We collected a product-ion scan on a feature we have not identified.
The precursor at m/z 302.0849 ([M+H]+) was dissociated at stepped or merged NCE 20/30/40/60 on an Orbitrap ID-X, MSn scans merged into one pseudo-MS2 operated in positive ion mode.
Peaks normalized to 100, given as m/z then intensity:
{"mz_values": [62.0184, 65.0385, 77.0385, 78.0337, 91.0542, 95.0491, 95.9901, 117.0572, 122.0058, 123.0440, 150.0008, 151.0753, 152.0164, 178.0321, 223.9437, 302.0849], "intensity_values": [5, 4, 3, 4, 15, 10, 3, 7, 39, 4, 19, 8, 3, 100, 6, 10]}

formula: C16H15NO3S
smiles: c1(OCCSc2nc3ccccc3o2)ccccc1OC
